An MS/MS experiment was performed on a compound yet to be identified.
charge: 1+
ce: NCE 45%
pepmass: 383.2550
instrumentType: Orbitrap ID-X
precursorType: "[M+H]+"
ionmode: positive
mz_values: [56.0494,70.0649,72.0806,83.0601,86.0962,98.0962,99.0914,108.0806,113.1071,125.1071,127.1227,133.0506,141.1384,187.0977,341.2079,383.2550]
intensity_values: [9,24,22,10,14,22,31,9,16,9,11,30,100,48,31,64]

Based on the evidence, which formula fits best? C21H30N6O. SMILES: CC(C)N1CCN(CC#CCOC2CCN(c3nccnc3C#N)CC2)CC1.
